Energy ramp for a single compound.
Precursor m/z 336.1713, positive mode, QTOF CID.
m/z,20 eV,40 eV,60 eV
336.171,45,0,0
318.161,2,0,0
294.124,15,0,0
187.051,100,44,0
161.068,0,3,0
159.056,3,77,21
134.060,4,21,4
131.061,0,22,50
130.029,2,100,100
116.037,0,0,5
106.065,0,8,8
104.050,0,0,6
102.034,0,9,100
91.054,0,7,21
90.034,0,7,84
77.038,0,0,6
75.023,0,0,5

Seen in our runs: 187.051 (C10H7N2O2+) tops the low-energy scan, 102.034 (C7H4N+) tops the high-energy scan.
Adduct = [M+H]+
Formula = C20H21N3O2
Smiles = Cc1ccccc1N(C(=O)c1nn(C)c(=O)c2ccccc12)C(C)C
